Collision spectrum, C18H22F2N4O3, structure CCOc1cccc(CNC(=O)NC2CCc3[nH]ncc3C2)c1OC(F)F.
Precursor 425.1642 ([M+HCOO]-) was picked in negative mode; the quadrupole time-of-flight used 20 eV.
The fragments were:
> 30 %:
379.159 [C18H21F2N4O3-] 329.161 [C17H21N4O3-]
5–30 %:
425.159 359.149 [C18H20FN4O3-]
Collision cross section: 198.8
